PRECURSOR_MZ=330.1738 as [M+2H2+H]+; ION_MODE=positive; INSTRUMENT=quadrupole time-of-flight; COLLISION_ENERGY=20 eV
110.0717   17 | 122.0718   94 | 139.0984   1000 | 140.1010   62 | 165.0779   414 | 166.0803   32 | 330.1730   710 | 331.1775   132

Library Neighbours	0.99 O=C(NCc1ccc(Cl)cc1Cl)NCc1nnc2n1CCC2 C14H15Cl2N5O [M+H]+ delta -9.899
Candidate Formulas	C16H23NO4S (+1.4 ppm), C11H18F3N5O3 (-2.9 ppm), C12H23NO9 (-6.3 ppm); 38 CHNOPSFCl formulas within 10 ppm
Formula	C16H23NO4S
Fragments	139.0984 C8H13NO+; 122.0718 C8H10O+
Smiles	CC(C)(C)C1OCCCC1CNC(=O)c1ccc(C(=O)O)s1
